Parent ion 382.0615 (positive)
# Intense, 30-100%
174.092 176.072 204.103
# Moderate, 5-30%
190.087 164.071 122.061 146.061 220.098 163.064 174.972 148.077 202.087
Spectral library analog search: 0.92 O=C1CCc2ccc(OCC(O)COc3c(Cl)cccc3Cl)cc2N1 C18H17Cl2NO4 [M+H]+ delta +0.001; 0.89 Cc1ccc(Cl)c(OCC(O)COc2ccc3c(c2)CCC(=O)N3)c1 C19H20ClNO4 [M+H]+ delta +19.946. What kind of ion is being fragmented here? [M+H]+. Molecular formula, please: C18H17Cl2NO4. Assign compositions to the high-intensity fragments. 204.103 C12H14NO2+, 190.087 C11H12NO2+, 176.072 C10H10NO2+, 174.092 C11H12NO+, 164.071 C9H10NO2+. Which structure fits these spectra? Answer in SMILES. O=C1CCc2ccc(OCC(O)COc3ccc(Cl)cc3Cl)cc2N1. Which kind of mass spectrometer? Bruker timsTOF Pro 2. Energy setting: 40 eV. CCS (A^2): 178.8.
